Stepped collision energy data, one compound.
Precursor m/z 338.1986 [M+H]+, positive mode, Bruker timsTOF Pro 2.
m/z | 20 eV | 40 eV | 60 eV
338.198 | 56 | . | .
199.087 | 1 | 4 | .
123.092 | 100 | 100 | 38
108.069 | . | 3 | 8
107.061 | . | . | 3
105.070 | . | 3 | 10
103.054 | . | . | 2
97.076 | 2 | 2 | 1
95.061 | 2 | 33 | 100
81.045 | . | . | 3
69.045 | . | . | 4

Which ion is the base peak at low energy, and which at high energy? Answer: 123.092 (C7H11N2+) and 95.061 (C5H7N2+), respectively.
Which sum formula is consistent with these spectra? C19H23N5O. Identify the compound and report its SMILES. CCn1ccnc1C(C)NC(=O)c1ccn(CCc2ccccc2)n1.
